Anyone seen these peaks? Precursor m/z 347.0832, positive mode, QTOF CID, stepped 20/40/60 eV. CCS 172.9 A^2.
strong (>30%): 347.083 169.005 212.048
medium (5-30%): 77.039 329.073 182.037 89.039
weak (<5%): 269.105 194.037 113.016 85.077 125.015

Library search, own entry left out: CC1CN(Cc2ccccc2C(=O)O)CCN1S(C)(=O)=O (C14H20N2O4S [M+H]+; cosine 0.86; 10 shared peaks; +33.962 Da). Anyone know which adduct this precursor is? [M+H]+. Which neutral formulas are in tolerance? C14H19ClN2O4S (+1.5 ppm), C8H11F5N8S (+3.4 ppm), C12H16ClFN6OS (-5.7 ppm); 115 CHNOPSFCl formulas within 10 ppm. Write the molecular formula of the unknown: C14H19ClN2O4S. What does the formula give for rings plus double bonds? 6. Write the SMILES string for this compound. CC1CN(Cc2c(Cl)cccc2C(=O)O)CCN1S(C)(=O)=O.
